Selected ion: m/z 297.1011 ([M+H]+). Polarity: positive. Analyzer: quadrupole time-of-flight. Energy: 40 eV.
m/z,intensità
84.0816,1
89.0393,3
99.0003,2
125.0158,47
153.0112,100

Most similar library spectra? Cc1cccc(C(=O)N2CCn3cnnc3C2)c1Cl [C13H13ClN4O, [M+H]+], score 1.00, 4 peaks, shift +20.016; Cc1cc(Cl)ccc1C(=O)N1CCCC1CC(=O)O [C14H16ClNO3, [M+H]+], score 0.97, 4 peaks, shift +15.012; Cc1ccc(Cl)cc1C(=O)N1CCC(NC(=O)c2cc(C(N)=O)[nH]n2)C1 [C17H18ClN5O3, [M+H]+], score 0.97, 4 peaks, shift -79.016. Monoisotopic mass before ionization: 296.0928. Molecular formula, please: C14H17ClN2O3. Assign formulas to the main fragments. 153.0112 C8H6ClO+; 125.0158 C7H6Cl+; 89.0393 C7H5+. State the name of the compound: 1-(4-chloro-3-methylbenzoyl)-3-hydroxypiperidine-3-carboxamide. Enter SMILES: Cc1cc(C(=O)N2CCCC(O)(C(N)=O)C2)ccc1Cl.
